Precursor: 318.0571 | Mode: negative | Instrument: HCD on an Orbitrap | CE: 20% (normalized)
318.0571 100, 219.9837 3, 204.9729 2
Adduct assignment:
[M-H]-
Neutral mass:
319.0645
Candidate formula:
C13H18ClNO4S
Top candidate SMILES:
COc1ccc(S(=O)(=O)NCCC(O)C2CC2)cc1Cl
